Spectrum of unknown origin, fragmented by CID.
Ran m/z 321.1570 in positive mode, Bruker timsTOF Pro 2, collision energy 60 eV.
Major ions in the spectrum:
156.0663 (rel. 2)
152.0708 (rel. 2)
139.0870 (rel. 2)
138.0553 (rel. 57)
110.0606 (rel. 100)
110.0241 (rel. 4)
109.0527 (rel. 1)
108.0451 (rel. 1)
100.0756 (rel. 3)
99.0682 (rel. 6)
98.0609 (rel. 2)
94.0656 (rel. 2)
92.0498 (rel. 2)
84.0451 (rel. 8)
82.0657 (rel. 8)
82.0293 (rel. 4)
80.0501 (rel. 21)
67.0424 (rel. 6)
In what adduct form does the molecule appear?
[M+H]+
If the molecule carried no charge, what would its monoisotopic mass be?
320.1485
State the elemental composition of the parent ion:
C15H21N4O4+
What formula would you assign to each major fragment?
138.0553 C7H8NO2+, 110.0606 C6H8NO+, 84.0451 C4H6NO+, 82.0657 C5H8N+, 80.0501 C5H6N+
The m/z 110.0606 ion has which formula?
C6H8NO+
What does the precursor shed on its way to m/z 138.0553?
C8H13N3O2
Are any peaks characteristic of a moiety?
100.0756 = methylene-morpholinium
Chemical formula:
C15H20N4O4
Double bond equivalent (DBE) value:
8
Functional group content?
amide, morpholine
Identity:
(2R,3S)-2-methyl-3-(3-methyl-1,2,4-oxadiazol-5-yl)-4-(2-propyl-1,3-oxazole-4-carbonyl)morpholine
Top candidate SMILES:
CCCc1nc(C(=O)N2CCOC(C)C2c2nc(C)no2)co1
